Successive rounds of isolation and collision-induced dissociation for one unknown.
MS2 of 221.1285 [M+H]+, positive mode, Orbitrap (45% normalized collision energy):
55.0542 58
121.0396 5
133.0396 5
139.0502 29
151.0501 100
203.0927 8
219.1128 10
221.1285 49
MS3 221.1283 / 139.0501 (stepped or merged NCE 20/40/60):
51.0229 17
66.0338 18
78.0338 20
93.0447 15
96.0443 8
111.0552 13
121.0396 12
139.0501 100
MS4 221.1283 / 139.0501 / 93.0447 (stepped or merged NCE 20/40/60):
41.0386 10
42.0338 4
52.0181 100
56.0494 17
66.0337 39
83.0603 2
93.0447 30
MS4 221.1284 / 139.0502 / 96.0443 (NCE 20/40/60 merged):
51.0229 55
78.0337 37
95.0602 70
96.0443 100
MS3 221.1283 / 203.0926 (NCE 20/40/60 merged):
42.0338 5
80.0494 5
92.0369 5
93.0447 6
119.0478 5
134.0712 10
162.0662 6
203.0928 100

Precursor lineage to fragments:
C12H17N2O2+, minus C6H10 gives C6H7N2O2+, minus CH2O2 gives C5H5N2+
C12H17N2O2+, minus C6H10 gives C6H7N2O2+, minus CHNO gives C5H6NO+
C12H17N2O2+, minus H4N gives C12H13NO2+
Give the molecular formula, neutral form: C12H16N2O2. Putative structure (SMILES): O=C(O)c1ccc(N2CCCCCC2)nc1.
